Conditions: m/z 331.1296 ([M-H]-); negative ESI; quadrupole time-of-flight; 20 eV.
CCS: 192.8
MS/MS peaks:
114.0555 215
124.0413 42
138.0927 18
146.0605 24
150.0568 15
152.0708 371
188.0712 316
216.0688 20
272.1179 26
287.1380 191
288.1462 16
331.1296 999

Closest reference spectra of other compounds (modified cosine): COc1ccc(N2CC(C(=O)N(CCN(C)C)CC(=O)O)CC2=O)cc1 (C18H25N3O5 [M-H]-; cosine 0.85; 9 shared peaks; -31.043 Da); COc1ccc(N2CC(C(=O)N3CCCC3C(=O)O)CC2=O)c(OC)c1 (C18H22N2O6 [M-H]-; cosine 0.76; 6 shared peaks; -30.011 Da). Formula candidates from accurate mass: C9H24N4O7S (+0.9 ppm), C17H20N2O5 (-1.0 ppm), C10H26ClN4O4P (-3.4 ppm), C13H16N8O3 (+7.0 ppm); 61 CHNOPSFCl formulas within 10 ppm. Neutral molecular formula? C17H20N2O5. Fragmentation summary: 188.0712 C11H10NO2-, 152.0708 C8H10NO2-, 114.0555 C5H8NO2-. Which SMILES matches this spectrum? c1cc(OC)ccc1N1CC(C(=O)N2CCCC2C(=O)O)CC1=O.
